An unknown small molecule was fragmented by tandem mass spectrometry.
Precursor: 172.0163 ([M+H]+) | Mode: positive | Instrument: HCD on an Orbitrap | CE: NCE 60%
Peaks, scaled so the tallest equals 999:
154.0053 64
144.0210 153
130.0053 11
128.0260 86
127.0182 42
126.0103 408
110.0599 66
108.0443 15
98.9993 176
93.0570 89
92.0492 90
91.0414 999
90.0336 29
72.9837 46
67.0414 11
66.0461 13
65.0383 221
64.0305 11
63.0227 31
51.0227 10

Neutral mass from [M+H]+: 172.0163 - 1.0073 = 171.0090 Da.
We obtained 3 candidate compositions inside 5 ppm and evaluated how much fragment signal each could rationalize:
C7H6ClNO2 +1.9 ppm, 97%
C6H6NO3P +2.9 ppm, 97%
C4H7ClFNO3 -4.8 ppm, 0%
Explained-intensity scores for C7H6ClNO2 and C6H6NO3P are indistinguishable; the molecular formula is C7H6ClNO2 (+1.9 ppm, RDBE 5).
Product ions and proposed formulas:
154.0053 C7H5ClNO+, loss of water (H2O)
144.0210 C6H7ClNO+, loss of carbon monoxide (CO)
128.0260 C6H7ClN+, loss of carbon dioxide (CO2)
126.0103 C6H5ClN+, loss of formic acid (or H2O + CO) (CH2O2)
93.0570 C6H7N+, loss of CClO2
92.0492 C6H6N+, loss of CHClO2
91.0414 C6H5N+, loss of CH2ClO2
Matched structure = 5-Chloro-4-methylnicotinic acid, C7H6ClNO2, O=C(O)c1cncc(Cl)c1C
